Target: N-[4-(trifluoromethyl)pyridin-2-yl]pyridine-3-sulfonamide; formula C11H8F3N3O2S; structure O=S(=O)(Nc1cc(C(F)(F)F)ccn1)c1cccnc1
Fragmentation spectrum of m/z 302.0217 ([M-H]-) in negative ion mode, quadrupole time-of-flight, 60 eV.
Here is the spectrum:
strong (>30%): 161.0334 [C6H4F3N2-] 159.0181 [C6H2F3N2-] 134.0221
medium (5-30%): 100.0068 74.0030 [C5N-] 141.0268 [C6H3F2N2-] 94.0298 117.0472
Collision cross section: 157.3
